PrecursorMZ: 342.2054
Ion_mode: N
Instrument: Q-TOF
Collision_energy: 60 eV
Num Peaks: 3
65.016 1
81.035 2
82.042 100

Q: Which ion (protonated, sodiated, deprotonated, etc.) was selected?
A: [M-H]-
Q: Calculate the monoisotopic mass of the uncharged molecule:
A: 343.2121
Q: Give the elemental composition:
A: C17H25N7O
Q: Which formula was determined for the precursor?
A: C17H24N7O-
Q: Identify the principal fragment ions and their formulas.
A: 82.042 C3H4N3-
Q: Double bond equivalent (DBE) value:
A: 9
Q: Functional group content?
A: urea; pyrazole
Q: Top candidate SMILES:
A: Cc1nc2n(n1)CCCC2NC(=O)Nc1ccnn1C1CCCCC1
